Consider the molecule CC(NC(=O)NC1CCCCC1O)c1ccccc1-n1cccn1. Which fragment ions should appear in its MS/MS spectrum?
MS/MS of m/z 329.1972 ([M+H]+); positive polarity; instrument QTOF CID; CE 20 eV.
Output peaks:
above 30% of base peak | 116.1078 [C6H14NO+], 171.0925 [C11H11N2+]
5-30% | 98.0973 [C6H12N+], 188.1189 [C11H14N3+], 214.0981 [C12H12N3O+], 329.1981 [C18H25N4O2+]
